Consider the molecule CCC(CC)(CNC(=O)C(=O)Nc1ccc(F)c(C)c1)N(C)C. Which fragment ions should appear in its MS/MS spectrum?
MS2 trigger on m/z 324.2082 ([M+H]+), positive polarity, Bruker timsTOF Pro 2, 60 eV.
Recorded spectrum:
ABUNDANT [over 30%] | 124.0562 [C7H7FN+]
LESS ABUNDANT [5 to 30%] | 97.0454 [C6H6F+] 109.0456 [C7H6F+] 111.0484 [C6H6FN+] 126.0716 [C7H9FN+] 77.0387 [C6H5+]
LOW ABUNDANCE [up to 5%] | 83.0291 104.0500 [C7H6N+] 95.0291 [C6H4F+] 81.0691 [C6H9+] 136.0568 [C8H7FN+] 152.0532 [C8H7FNO+]
CCS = 185.3
